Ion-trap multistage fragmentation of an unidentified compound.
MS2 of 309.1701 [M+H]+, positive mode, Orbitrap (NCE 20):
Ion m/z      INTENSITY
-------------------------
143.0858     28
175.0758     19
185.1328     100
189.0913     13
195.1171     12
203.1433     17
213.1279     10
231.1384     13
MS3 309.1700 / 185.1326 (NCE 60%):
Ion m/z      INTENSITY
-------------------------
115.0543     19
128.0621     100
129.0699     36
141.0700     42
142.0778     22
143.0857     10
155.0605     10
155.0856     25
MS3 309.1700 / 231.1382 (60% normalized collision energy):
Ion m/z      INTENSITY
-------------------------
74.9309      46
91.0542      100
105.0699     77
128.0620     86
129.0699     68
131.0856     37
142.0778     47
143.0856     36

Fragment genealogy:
C17H25O5+, minus C3H8O5 gives C14H17+
C17H25O5+, minus C2H6O3 gives C15H19O2+
{"formula": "C17H24O5", "class": "Lipids and lipid-like molecules > Prenol lipids > Terpene lactones", "smiles": "C=C1C(=O)OC2CC(C)=C(C(C)CCCOC(C)=O)C(O)C12", "name": "Inulicin"}
